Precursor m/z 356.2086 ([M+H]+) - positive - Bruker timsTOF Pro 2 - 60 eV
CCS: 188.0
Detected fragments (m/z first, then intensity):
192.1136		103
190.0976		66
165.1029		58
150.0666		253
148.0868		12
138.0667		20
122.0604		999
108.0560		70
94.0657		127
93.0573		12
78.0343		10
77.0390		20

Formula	C19H25N5O2
Smiles	Cc1ccc(C(=O)N2CCOC(c3ccnc(N4CCCC4)n3)C2)n1C
Name	4-(1,5-dimethyl-1H-pyrrole-2-carbonyl)-2-[2-(pyrrolidin-1-yl)pyrimidin-4-yl]morpholine
